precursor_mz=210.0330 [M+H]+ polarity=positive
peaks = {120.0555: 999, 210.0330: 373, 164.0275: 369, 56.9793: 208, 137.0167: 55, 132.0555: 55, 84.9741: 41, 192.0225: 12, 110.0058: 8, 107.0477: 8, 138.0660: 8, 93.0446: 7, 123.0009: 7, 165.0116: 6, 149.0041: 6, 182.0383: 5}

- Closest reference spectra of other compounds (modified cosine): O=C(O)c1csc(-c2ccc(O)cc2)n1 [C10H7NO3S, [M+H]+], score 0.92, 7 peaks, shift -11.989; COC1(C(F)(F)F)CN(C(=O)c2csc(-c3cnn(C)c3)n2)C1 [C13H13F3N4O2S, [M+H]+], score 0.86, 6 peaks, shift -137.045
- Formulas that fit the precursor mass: C8H7N3O2S (-0.8 ppm), C7H9ClFNO3 (+1.1 ppm), C6H9FNO4P (+1.9 ppm), C5H5F2N3O4 (+4.4 ppm); 6 CHNOPSFCl formulas within 5 ppm
- Which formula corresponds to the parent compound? C8H7N3O2S
- Resolved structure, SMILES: Cn1cc(-c2nc(C(=O)O)cs2)cn1
- MS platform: Orbitrap ID-X
- Energy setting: NCE 45
